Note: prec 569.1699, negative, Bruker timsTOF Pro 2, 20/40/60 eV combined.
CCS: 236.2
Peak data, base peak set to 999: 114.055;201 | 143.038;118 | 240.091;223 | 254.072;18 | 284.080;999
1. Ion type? [2M-H]-
2. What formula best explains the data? C12H16ClN3O3
3. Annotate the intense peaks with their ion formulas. 284.080 C12H15ClN3O3-, 240.091 C11H15ClN3O-, 143.038 C6H8ClN2-, 114.055 C5H8NO2-
4. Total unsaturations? 6
5. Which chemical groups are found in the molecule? carboxylic acid, amide, pyrrolidine, pyrazole, aryl chloride
6. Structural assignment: C1C(C(=O)O)CCN1C(=O)Cn1nc(C)c(Cl)c1C
